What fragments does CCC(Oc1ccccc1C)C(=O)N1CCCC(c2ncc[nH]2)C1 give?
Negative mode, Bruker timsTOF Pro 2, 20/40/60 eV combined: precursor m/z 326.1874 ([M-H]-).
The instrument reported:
m/z (Th)      Intensity (%) label
-----------------------------------------
326.1881      50.9          C19H24N3O2-
218.1302      7.3           C12H16N3O-
150.1036      44.9          C8H12N3-
148.0875      12.4          C8H10N3-
107.0506      100.0         C7H7O-
106.0428      2.5           C5H4N3-
93.0457       3.1           C5H5N2-
CCS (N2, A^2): 180.1
